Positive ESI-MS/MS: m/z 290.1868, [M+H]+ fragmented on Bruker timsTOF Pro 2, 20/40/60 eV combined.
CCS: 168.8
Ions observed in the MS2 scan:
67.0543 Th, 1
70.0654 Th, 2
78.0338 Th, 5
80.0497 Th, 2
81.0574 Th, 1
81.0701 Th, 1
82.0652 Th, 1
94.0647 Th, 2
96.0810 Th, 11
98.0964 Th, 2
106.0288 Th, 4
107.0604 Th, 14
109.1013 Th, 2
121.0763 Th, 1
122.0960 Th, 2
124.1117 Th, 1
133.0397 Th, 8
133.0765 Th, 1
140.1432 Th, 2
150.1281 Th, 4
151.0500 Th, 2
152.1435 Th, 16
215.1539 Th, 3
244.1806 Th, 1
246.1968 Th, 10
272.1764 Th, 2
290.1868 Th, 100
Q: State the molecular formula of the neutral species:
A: C16H23N3O2
Q: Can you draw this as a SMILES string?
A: CN1CCC(C2CCN(c3ncccc3C(=O)O)C2)CC1
Q: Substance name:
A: 2-[3-(1-methylpiperidin-4-yl)pyrrolidin-1-yl]pyridine-3-carboxylic acid
